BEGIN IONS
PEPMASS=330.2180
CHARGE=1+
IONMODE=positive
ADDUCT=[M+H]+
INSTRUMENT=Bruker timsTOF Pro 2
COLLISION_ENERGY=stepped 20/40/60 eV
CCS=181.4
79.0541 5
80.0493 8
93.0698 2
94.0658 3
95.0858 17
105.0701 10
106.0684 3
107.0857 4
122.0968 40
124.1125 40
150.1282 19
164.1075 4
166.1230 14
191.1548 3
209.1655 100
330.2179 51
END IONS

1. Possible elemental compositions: C11H29ClFN7O (+0.3 ppm), C19H27N3O2 (+1.2 ppm), C17H26F3N3 (+8.6 ppm), C14H25F2N7 (-9.8 ppm); 20 CHNOPSFCl formulas within 10 ppm
2. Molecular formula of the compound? C19H27N3O2
3. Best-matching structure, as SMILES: CC(=O)N1CC2CCCC(NC(C)C(=O)Nc3ccccc3)C2C1
